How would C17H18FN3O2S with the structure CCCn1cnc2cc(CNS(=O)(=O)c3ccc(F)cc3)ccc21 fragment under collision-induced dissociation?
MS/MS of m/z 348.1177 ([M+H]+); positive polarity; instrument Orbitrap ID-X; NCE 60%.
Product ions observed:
over 30%: 131.060 [C8H7N2+] 146.071 [C8H8N3+] 160.100 [C10H12N2+] 188.118 [C11H14N3+]. 5 to 30%: 118.052 [C7H6N2+] 119.060 [C7H7N2+] 147.079 [C8H9N3+] 158.991 [C6H4FO2S+] 173.107 [C11H13N2+] 306.071 [C14H13FN3O2S+]. up to 5%: 132.068 [C8H8N2+] 161.107 [C10H13N2+] 174.115 [C11H14N2+] 189.126 [C11H15N3+] 192.089.
